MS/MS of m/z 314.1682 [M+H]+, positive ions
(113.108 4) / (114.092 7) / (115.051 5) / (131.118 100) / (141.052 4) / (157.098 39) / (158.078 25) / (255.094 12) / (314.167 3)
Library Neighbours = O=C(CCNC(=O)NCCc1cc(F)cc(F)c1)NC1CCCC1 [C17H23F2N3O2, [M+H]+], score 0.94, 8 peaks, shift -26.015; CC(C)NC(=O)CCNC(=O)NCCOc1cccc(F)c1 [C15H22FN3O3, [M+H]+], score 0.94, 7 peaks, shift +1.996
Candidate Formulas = C15H21F2N3O2 (+2.4 ppm), C9H23N5O7 (+3.8 ppm), C20H24ClN (+3.8 ppm); 25 CHNOPSFCl formulas within 10 ppm
Formula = C15H21F2N3O2
Fragments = 158.078 C8H10F2N+; 157.098 C7H13N2O2+; 131.118 C6H15N2O+
Rdbe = 6
Smiles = CC(C)NC(=O)CCNC(=O)NCCc1cccc(F)c1F
Instrument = Bruker timsTOF Pro 2
Collision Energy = 20 eV
Ccs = 171.2
